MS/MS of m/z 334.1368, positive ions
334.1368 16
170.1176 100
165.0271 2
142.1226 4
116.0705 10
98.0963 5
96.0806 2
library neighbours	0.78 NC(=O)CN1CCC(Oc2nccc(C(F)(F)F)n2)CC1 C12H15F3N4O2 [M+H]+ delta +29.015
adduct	[M+H]+
formula	C14H18F3N3O3
smiles	CCOCC(=O)N1CCC(Oc2nccc(C(F)(F)F)n2)CC1
instrument	Orbitrap ID-X
collision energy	NCE 15%
